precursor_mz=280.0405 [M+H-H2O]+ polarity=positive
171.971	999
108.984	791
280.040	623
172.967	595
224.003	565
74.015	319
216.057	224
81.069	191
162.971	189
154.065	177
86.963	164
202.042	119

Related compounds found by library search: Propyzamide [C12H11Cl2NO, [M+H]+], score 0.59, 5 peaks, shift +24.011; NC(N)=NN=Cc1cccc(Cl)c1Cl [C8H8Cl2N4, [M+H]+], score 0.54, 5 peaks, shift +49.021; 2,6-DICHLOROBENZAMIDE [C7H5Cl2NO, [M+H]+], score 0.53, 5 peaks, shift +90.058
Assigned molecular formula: C13H13Cl2N3O
Main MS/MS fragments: 108.984 C6H2Cl+, 74.015 C6H2+
Rings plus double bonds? 8
Moieties: alcohol, benzene ring, aryl chloride
Report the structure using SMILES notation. c1c(CC2(O)CCC2)nnn1-c1ccc(Cl)c(Cl)c1
Instrument: Orbitrap ID-X, MSn scans merged into one pseudo-MS2
Energy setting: stepped or merged NCE 20/30/40/60
